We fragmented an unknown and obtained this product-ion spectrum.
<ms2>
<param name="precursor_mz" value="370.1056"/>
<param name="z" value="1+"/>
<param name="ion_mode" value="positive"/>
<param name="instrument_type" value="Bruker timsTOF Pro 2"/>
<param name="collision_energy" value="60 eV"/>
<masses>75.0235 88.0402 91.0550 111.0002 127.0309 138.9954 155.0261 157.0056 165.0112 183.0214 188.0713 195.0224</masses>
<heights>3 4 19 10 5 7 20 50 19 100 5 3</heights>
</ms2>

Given [M+H]+, one obtains M = 370.1056 - 1.0073 = 369.0983 Da.
Against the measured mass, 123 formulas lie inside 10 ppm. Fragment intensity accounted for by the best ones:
C16H12FN7O3 -0.7 ppm, 100%
C17H20ClNO6 +1.1 ppm, 100%
C16H20NO7P +1.6 ppm, 100%
C17H16N5O3P -2.0 ppm, 100%
C18H16ClN5O2 -2.5 ppm, 100%
Spectrum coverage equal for C17H20ClNO6 and C16H12FN7O3. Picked C17H20ClNO6, +1.1 ppm, RDBE 8.
Reading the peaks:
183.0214 C9H8ClO2+, loss of C8H13NO4
165.0112 C9H6ClO+, loss of C8H15NO5
157.0056 C7H6ClO2+, loss of C10H15NO4
155.0261 C8H8ClO+, loss of C9H13NO5
138.9954 C7H4ClO+, loss of C10H17NO5
111.0002 C6H4Cl+, loss of C11H17NO6
91.0550 C7H7+, loss of C10H14ClNO6; benzyl/tropylium
Observed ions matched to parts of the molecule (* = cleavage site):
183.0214 *Cc1cc(Cl)c2c(c1)OCCO2
Structure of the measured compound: 2-[2-(8-chloro-2,3-dihydro-1,4-benzodioxin-6-yl)-N-(oxan-4-yl)acetamido]acetic acid, C17H20ClNO6, O=C(O)CN(C(=O)Cc1cc(Cl)c2c(c1)OCCO2)C1CCOCC1.
